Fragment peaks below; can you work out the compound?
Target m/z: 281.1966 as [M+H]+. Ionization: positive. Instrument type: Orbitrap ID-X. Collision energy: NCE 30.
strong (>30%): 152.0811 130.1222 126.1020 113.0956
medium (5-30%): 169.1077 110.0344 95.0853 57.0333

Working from [M+H]+: M = 281.1966 - 1.0073 = 280.1893 Da.
Of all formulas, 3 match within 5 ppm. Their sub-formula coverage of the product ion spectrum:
C9H25ClN8 +0.9 ppm, 0%
C14H24N4O2 -2.2 ppm, 100%
C13H28O6 +2.6 ppm, 0%
m/z 130.1222: C7H16NO+ (C14H24N4O2); unassigned (C13H28O6).
Formula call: C14H24N4O2 | -2.2 ppm | RDBE 5
So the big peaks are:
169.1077 C7H13N4O+, loss of C7H12O
152.0811 C7H10N3O+, loss of C7H15NO
130.1222 C7H16NO+, loss of C7H9N3O
126.1020 C6H12N3+, loss of C8H13NO2
113.0956 C7H13O+, loss of C7H12N4O
95.0853 C7H11+, loss of C7H14N4O2
57.0333 C3H5O+, loss of C11H20N4O
Candidate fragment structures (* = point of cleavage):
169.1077 *NC(=O)Nc1ccn(C(C)C)n1
152.0811 *C(=O)Nc1ccn(C(C)C)n1
130.1222 *NC(C)C1CCCCO1
126.1020 *Nc1ccn(C(C)C)n1
The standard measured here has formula C14H24N4O2 and structure CC(NC(=O)Nc1ccn(C(C)C)n1)C1CCCCO1.
